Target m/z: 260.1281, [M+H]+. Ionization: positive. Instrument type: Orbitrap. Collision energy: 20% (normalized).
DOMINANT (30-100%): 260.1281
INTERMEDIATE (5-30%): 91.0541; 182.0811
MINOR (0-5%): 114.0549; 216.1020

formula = C15H17NO3
smiles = O=C1N(Cc2ccccc2)CC2(OCCO2)C12CC2
